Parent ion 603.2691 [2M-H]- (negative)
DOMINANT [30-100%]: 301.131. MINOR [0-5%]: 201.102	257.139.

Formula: C15H18N4O3
Smiles: Cc1ccc(CCC(=O)Nc2ncn(CC(=O)O)n2)c(C)c1
Name: 2-{3-[3-(2,4-dimethylphenyl)propanamido]-1H-1,2,4-triazol-1-yl}acetic acid
Instrument: Bruker timsTOF Pro 2
Collision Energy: 20 eV
Ccs: 237.3
